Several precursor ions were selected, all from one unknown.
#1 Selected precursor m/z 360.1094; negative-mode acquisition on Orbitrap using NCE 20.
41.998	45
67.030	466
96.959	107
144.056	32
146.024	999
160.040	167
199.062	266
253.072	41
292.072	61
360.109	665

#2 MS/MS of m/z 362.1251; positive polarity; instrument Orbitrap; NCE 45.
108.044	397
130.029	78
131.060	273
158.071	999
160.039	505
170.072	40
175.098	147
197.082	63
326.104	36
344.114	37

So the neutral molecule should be 361.1167 from 360.1094 as [M-H]-, 361.1178 from 362.1251 as [M+H]+.
Give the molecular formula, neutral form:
C19H15N5O3
Main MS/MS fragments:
from the [M-H]- precursor, 292.072 C16H10N3O3-, 199.062 C10H7N4O-, 160.040 C9H6NO2-, 146.024 C8H4NO2-, 67.030 C3H3N2-
Propose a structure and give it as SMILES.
O=C(CN1C(=O)c2ccccc2C1=O)NCc1cccnc1-n1ccnc1
